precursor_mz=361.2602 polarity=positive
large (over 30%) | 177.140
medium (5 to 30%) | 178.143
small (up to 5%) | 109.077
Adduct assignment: [M+H]+
State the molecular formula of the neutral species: C20H32N4O2
Fragment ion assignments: 177.140 C11H17N2+
Suggested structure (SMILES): Cn1cc(CN2CCN(C(=O)C3CCCO3)CC2)c(C2CCCCC2)n1
Which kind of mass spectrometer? Bruker timsTOF Pro 2
Which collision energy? 20 eV
Collision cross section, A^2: 195.6
